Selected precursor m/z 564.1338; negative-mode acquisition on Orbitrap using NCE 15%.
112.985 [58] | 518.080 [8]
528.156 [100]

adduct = [M+Cl]-
formula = C26H29Cl2N5O3
fragments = 528.156 C26H28Cl2N5O3-
rdbe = 14
name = Bosutinib
smiles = COc1cc(Nc2c(C#N)cnc3cc(OCCCN4CCN(C)CC4)c(OC)cc23)c(Cl)cc1Cl
